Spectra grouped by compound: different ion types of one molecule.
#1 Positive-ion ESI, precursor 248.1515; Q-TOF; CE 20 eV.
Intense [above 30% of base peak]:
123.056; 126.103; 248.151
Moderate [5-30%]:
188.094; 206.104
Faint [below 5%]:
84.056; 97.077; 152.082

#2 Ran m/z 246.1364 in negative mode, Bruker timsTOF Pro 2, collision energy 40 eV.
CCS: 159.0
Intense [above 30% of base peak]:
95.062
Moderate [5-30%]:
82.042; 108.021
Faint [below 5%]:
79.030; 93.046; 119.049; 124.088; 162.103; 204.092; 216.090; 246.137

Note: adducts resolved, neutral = 247.1442 from 248.1515 as [M+H]+; 247.1437 from 246.1364 as [M-H]-.
Question: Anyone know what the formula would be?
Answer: C12H17N5O
Question: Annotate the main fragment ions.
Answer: from the [M-H]- precursor, 108.021 C4H2N3O-; 95.062 C5H7N2-; 82.042 C3H4N3-; 79.030 C4H3N2-
Question: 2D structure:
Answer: CCCn1nccc1NC(=O)c1n[nH]c(C)c1C
